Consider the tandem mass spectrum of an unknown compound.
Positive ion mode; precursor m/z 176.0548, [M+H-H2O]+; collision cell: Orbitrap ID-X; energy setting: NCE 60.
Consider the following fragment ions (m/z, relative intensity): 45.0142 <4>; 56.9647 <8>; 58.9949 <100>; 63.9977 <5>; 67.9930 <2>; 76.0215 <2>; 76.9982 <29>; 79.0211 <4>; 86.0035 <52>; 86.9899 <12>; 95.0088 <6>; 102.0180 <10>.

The [M+H-H2O]+ assignment implies a neutral mass of 176.0548 + 17.0033 = 193.0581 Da.
Allowing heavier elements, C5H12BNO4S fits at +0.4 ppm (RDBE 1).
Candidate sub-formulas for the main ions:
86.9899 C3H3OS+, loss of C2H8BNO2
79.0211 C2H7OS+, loss of C3H4BNO2
58.9949 C2H3S+, loss of C3H8BNO3
45.0142 BH2O2+, loss of C5H9NOS
Conclusion: S-(2-boronoethyl)-L-cysteine, C5H12BNO4S, C(=O)(O)C(N)CSCCB(O)O.
Other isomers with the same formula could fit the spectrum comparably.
